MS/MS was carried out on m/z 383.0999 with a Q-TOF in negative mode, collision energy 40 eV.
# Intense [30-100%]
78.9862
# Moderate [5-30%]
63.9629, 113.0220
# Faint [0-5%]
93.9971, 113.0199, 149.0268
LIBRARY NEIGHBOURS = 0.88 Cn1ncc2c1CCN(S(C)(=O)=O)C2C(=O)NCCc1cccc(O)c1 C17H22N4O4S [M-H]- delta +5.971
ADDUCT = [M-H]-
NEUTRAL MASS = 384.1068
FORMULA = C16H18F2N4O3S
RDBE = 9
SMILES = Cn1ncc2c1CCN(S(C)(=O)=O)C2C(=O)NCc1cccc(F)c1F
